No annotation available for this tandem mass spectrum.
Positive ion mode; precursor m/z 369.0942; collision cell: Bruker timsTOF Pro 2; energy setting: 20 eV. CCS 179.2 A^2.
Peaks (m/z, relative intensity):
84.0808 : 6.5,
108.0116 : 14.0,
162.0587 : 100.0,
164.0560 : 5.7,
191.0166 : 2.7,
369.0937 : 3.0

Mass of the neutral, [M+H]+ basis: 369.0942 - 1.0073 = 368.0869 Da
152 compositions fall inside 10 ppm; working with C16H20N2O4S2 (+1.3 ppm; RDBE 8).
Peak-by-peak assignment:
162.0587 C6H12NO2S+, loss of C10H9NO2S
108.0116 C2H6NO2S+, loss of C14H15NO2S
84.0808 C5H10N+, loss of C11H11NO4S2; tetrahydropyridinium (piperidine type)
Observed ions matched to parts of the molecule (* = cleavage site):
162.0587 *C1CCN(S(C)(=O)=O)CC1
84.0808 *C1CCN(*)CC1
Best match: CS(=O)(=O)N1CCC(NS(=O)(=O)c2ccc3ccccc3c2)CC1 [C16H20N2O4S2]
